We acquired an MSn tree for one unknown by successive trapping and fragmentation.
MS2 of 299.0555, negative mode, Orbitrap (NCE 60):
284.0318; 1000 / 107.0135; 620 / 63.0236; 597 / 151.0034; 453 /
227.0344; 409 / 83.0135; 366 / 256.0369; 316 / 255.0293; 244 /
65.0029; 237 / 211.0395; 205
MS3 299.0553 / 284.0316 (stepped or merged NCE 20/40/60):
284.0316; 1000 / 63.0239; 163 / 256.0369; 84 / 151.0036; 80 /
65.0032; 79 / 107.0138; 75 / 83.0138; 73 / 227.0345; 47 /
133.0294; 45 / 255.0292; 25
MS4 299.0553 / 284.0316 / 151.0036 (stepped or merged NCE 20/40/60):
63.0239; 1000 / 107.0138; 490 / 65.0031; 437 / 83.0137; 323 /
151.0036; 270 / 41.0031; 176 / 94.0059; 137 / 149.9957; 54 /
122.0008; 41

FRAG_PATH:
C16H11O6-, minus CH3 gives C15H8O6-
PRECURSOR_TYPE: [M-H]-. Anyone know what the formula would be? C16H12O6. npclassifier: Shikimates and Phenylpropanoids; Flavonoids; Flavones. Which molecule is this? Diosmetin. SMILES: O=c1cc(-c2ccc(OC)c(O)c2)oc2cc(O)cc(O)c12. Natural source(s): Salvia nutans, Salvia candidissima, Origanum vulgare and 45 more.
